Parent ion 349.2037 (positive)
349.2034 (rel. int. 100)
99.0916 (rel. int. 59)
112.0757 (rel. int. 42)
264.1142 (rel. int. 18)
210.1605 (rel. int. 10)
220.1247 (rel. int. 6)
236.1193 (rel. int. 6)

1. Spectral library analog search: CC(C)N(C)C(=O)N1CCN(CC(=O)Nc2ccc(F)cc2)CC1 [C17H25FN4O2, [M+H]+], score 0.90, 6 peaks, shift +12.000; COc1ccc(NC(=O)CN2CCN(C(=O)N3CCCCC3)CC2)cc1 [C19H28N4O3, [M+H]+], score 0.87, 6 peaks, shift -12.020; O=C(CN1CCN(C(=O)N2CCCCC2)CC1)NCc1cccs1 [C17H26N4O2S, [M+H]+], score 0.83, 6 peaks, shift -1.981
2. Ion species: [M+H]+
3. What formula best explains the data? C18H25FN4O2
4. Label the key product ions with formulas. 264.1142 C13H15FN3O2+; 236.1193 C12H15FN3O+; 220.1247 C12H15FN3+; 210.1605 C11H20N3O+; 112.0757 C6H10NO+; 99.0916 C5H11N2+
5. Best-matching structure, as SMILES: O=C(CN1CCN(C(=O)N2CCCCC2)CC1)Nc1ccc(F)cc1
6. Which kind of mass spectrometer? Bruker timsTOF Pro 2
7. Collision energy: 20 eV
8. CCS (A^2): 190.6
